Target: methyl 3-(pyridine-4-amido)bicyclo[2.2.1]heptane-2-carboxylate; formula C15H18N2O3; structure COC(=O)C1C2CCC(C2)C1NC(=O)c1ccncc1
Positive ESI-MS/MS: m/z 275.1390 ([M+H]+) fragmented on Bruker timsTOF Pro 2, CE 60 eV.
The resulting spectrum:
{77.0391 / 10 (C6H5+) | 78.0343 / 13 (C5H4N+) | 79.0421 / 100 (C5H5N+) | 80.0498 / 53 (C5H6N+) | 87.0441 / 3 (C4H7O2+) | 91.0551 / 7 (C7H7+) | 94.0657 / 3 (C6H8N+) | 95.0614 / 15 (C5H7N2+) | 96.0452 / 9 | 105.0455 / 38 (C6H5N2+) | 121.0407 / 33 (C6H5N2O+) | 123.0563 / 27 (C6H7N2O+) | 135.0557 / 3 (C7H7N2O+) | 144.0816 / 4 | 149.0356 / 35 | 161.0714 / 3 (C9H9N2O+)}
CCS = 170.8
